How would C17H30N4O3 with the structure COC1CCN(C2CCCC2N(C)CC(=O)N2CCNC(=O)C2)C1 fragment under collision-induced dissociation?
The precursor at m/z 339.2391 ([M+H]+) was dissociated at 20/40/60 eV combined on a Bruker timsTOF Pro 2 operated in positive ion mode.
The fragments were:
high (above 30% of base peak) at m/z 168.1387 [C10H18NO+]; 339.2396 [C17H31N4O3+].
mid (5-30%) at m/z 110.0969 [C7H12N+]; 136.1126 [C9H14N+]; 238.1561 [C12H20N3O2+].
low (below 5%) at m/z 81.0706 [C6H9+]; 96.0813 [C6H10N+]; 97.0888 [C6H11N+]; 108.0812 [C7H10N+]; 140.1074 [C8H14NO+].
